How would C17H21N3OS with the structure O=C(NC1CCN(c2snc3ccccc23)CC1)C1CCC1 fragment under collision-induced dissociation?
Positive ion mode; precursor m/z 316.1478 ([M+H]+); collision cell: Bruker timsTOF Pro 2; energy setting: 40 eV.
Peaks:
83.049 (4, C5H7O+), 110.060 (12, C6H8NO+), 136.022 (20, C7H6NS+), 138.092 (27, C8H12NO+), 151.033 (10, C7H7N2S+), 163.033 (100, C8H7N2S+), 166.123 (35, C10H16NO+), 217.080 (30, C12H13N2S+), 234.106 (29, C12H16N3S+), 288.117 (44, C15H18N3OS+), 316.148 (19, C17H22N3OS+)
CCS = 177.8
